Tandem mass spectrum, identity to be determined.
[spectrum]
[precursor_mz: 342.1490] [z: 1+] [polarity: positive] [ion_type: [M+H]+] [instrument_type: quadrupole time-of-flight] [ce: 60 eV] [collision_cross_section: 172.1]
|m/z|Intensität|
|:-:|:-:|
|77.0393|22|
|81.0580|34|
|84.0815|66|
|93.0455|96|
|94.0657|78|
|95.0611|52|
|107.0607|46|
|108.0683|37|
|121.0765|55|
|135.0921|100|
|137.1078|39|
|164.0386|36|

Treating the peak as [M+H]+ leaves a neutral of 342.1490 - 1.0073 = 341.1417 Da.
formula_candidates=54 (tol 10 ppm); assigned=C15H23N3O4S; error=+2.3 ppm; rdbe=6
Interpreting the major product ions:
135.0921 C8H11N2+, loss of C7H13NO4S
121.0765 C7H9N2+, loss of C8H15NO4S
94.0657 C6H8N+, loss of C9H16N2O4S
93.0455 C5H5N2+, loss of C10H19NO4S
84.0815 C5H10N+, loss of C10H14N2O4S; tetrahydropyridinium (piperidine type)
Cleaved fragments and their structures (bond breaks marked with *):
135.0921 *c1c2c(nn1C)CCCC2
121.0765 *c1c2c(nn1*)CCCC2
94.0657 *CC1CCCCN1*
84.0815 *C1CCCCN1*
Structure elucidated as Cn1nc2c(c1S(=O)(=O)N1CCCCC1CC(=O)O)CCCC2; its formula is C15H23N3O4S.
